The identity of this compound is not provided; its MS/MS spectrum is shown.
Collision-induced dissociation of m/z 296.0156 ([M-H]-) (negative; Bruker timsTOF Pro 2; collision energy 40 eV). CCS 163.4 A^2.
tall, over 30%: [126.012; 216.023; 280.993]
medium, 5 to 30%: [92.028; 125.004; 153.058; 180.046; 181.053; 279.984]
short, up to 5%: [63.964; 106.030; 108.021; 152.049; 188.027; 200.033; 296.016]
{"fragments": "280.993 C12H8ClNO3S-; 279.984 C12H7ClNO3S-; 126.012 C6H5ClN-", "formula": "C13H12ClNO3S", "rdbe": "8", "smiles": "COc1cccc(S(=O)(=O)Nc2cccc(Cl)c2)c1"}
